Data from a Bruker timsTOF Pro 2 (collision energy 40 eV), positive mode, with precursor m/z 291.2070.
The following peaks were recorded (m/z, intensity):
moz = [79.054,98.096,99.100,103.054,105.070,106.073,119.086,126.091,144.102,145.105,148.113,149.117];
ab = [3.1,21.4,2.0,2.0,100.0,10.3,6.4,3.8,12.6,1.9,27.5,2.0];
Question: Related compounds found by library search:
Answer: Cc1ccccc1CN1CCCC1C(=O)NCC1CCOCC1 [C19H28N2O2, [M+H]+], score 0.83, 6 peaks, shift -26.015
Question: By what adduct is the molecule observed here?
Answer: [M+H]+
Question: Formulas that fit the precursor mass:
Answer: C17H26N2O2 (+1.0 ppm), C14H27FN2O3 (-2.9 ppm), C15H31O3P (-4.7 ppm), C10H23FN8O (+6.3 ppm), C15H25F3N2 (+9.4 ppm); 8 CHNOPSFCl formulas within 10 ppm
Question: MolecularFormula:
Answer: C17H26N2O2
Question: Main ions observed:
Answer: 148.113 C10H14N+, 105.070 C8H9+, 98.096 C6H12N+
Question: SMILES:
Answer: CC1(C(=O)N(CCO)CCc2ccccc2)CCCNC1
